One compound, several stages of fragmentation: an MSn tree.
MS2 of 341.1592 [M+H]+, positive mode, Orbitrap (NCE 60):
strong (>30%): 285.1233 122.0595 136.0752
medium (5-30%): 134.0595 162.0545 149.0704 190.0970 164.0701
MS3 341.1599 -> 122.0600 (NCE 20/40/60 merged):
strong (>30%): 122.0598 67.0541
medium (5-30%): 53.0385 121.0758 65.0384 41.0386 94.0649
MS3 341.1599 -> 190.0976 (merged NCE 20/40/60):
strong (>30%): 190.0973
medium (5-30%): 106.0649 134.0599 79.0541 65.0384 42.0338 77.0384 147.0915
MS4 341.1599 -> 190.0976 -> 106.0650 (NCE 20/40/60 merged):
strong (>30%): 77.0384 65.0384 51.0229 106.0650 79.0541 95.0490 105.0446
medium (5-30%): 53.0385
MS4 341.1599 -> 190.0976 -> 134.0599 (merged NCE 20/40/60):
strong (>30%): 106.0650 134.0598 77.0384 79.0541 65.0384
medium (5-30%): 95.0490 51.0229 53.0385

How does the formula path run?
C18H21N4O3+ -(C11H13N3O2)-> C7H8NO+
C18H21N4O3+ -(C8H9NO2)-> C10H12N3O+ -(C3H4N2O)-> C7H8N+
C18H21N4O3+ -(C8H9NO2)-> C10H12N3O+ -(C2H4N2)-> C8H8NO+
{"formula": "C18H20N4O3", "smiles": "O=C(Cn1c(C)cc(-c2nnc(C)o2)c1C)Nc1ccc(OC)cc1"}
